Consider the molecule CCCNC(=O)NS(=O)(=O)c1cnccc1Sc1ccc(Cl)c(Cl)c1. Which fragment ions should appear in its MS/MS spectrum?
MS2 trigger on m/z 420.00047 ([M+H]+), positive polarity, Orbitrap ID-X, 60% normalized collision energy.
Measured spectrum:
<ms2>
<peak mz="334.94757" intensity="9"/>
<peak mz="253.95916" intensity="100"/>
<peak mz="219.99820" intensity="3"/>
<peak mz="218.99062" intensity="10"/>
<peak mz="195.11282" intensity="8"/>
<peak mz="151.08664" intensity="6"/>
<peak mz="98.00588" intensity="7"/>
<peak mz="94.05253" intensity="10"/>
<peak mz="93.04467" intensity="3"/>
<peak mz="67.04160" intensity="3"/>
</ms2>
